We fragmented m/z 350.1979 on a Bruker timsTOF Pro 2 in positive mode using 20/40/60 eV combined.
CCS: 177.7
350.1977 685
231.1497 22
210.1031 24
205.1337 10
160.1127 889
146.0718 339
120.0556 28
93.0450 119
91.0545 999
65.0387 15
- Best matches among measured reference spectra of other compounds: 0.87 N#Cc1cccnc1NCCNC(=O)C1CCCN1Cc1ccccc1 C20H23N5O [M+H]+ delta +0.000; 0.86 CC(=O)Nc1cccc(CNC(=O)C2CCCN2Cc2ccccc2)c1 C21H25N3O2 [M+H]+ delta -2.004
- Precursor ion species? [M+H]+
- Mass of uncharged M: 349.1903
- Anyone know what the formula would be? C20H23N5O
- Identify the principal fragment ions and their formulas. 160.1127 C11H14N+; 146.0718 C8H8N3+; 91.0545 C7H7+
- What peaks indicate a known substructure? 91.0545 = benzyl/tropylium
- Resolved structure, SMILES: c1cccn2c(C(C)NC(=O)C3CCCN3Cc3ccccc3)nnc12
